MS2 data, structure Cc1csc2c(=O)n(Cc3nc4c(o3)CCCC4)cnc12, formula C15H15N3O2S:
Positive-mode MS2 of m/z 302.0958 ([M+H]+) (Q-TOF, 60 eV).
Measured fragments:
67.055; 32 | 77.039; 11 | 79.055; 41 | 80.050; 30 | 81.070; 66 | 91.055; 31 | 93.058; 43 | 94.066; 92 | 108.081; 81 | 136.076; 100 | 140.017; 10 | 167.028; 15
CCS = 171.2
